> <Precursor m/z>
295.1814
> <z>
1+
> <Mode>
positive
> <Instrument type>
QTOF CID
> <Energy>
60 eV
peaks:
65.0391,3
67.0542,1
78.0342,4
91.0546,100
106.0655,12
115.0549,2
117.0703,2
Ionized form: [M+H]+. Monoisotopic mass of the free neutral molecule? 294.1732. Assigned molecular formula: C19H22N2O. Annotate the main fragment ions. 106.0655 C7H8N+, 91.0546 C7H7+, 78.0342 C5H4N+. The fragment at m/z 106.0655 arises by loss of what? C12H15NO. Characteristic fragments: 91.0546 = benzyl/tropylium. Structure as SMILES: O=C(NCCc1ccccn1)C1(Cc2ccccc2)CCC1.
